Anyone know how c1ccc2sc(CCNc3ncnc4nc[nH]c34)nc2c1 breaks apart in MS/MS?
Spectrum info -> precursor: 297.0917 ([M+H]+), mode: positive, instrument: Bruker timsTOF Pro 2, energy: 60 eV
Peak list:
m/z,I(rel)
162.0378,881
148.0626,77
136.0627,138
136.0224,80
121.0520,32
119.0362,209
109.0115,999
108.0043,22
94.0410,30
92.0252,27
CCS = 165.6
